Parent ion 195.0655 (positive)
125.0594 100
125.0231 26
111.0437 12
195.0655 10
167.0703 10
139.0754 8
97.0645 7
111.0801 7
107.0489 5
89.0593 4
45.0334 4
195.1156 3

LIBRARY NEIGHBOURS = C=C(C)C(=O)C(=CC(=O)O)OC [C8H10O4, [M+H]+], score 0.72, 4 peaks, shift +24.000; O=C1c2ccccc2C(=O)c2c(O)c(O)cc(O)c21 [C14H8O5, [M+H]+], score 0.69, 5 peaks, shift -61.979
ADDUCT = [M+H-H2O]+
NEUTRAL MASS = 212.0685
CANDIDATE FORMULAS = C6H8F4N4 (+1.3 ppm), C10H12O5 (+1.5 ppm), C8H14F2O2S (+2.5 ppm), C11H16S2 (-2.6 ppm); 6 CHNOPSFCl formulas within 5 ppm
FORMULA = C10H12O5
PRECURSOR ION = C10H11O4+
FRAGMENTS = 167.0703 C9H11O3+; 139.0754 C8H11O2+; 125.0594 C7H9O2+; 125.0231 C6H5O3+; 111.0437 C6H7O2+
CLASS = Pyranones and derivatives
SMILES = COc1cc(C(C)CC(=O)O)oc(=O)c1
INSTRUMENT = Orbitrap ID-X
COLLISION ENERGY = NCE 20%
